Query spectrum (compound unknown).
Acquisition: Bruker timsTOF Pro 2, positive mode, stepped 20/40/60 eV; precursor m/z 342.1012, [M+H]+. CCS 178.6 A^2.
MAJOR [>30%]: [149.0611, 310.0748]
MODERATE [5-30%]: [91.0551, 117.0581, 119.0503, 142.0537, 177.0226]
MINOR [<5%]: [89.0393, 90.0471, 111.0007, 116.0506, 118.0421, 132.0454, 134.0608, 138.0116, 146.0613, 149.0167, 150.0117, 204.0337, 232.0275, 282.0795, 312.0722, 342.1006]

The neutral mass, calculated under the [M+H]+ assumption, is 342.1012 - 1.0073 = 341.0939 Da.
Of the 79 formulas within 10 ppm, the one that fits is C18H16ClN3O2 (+2.4 ppm, RDBE 12).
With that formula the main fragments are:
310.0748 C17H13ClN3O+, loss of methanol (CH4O)
149.0611 C9H9O2+, loss of C9H8ClN3
119.0503 C8H7O+, loss of C10H10ClN3O
117.0581 C8H7N+, loss of C10H10ClN2O2
91.0551 C7H7+, loss of C11H10ClN3O2; benzyl/tropylium
The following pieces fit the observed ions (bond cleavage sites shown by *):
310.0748 *Cc1ccccc1C(=O)Nc1ccn(-c2ccccc2Cl)n1
149.0611 *C(=O)c1ccccc1COC
119.0503 *c1ccccc1COC
91.0551 *Cc1ccccc1*
All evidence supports C18H16ClN3O2 with the connectivity COCc1ccccc1C(=O)Nc1ccn(-c2ccccc2Cl)n1.
